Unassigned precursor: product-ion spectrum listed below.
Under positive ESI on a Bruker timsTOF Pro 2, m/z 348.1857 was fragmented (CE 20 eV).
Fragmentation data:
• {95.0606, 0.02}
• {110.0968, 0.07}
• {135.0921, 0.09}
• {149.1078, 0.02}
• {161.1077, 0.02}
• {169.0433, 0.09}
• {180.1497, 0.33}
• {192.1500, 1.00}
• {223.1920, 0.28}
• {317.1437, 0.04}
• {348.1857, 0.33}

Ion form [M+H]+; neutral M computed as 348.1857 - 1.0073 = 347.1784.
Taking C17H25N5OS from the 36 candidates at 10 ppm (+1.3 ppm error, RDBE 8).
Annotated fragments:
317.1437 C16H21N4OS+, loss of methylamine (CH5N)
223.1920 C12H23N4+, loss of C5H3NOS
192.1500 C11H18N3+, loss of C6H8N2OS
180.1497 C10H18N3+, loss of C7H8N2OS
169.0433 C7H9N2OS+, loss of C10H17N3
135.0921 C8H11N2+, loss of C9H15N3OS
110.0968 C7H12N+, loss of C10H14N4OS
Answer: C17H25N5OS, CN(CC1CCCN(C)C1c1cnn(C)c1)C(=O)Nc1ccsc1
